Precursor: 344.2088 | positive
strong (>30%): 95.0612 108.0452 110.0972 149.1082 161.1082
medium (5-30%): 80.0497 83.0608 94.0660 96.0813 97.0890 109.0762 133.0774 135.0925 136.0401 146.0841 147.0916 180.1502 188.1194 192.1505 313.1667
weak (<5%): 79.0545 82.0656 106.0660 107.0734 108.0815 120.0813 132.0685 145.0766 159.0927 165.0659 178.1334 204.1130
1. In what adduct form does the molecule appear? [M+H]+
2. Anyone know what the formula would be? C18H25N5O2
3. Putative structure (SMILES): CN1CCCC(CNC(=O)c2cc(C3CC3)no2)C1c1ccnn1C
4. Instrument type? Bruker timsTOF Pro 2
5. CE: 40 eV
6. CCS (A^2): 189.8
